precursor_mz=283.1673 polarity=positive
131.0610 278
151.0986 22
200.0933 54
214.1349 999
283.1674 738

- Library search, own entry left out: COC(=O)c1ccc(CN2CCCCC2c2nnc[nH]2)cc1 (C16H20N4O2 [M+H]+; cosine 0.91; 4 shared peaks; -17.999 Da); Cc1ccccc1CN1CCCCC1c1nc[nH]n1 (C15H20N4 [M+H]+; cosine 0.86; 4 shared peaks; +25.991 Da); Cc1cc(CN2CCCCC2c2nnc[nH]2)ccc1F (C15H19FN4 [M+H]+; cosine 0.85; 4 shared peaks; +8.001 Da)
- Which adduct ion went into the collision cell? [M+H]+
- Exact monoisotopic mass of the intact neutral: 282.1593
- Which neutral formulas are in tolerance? C13H27ClO4 (+0.8 ppm), C12H27O5P (+1.5 ppm), C15H18N6 (+2.6 ppm), C11H23FN2O5 (+3.3 ppm), C11H24ClFN4O (-8.0 ppm); 18 CHNOPSFCl formulas within 10 ppm
- Which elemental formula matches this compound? C15H18N6
- Formula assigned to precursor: C15H19N6+
- Canonical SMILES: c1ccn2cc(CN3CCCCC3c3nc[nH]n3)nc2c1
- Known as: 1-({imidazo[1,2-a]pyridin-2-yl}methyl)-2-(1H-1,2,4-triazol-3-yl)piperidine
- Instrument: Bruker timsTOF Pro 2
- Which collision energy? 20 eV
- Collision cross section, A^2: 164.8
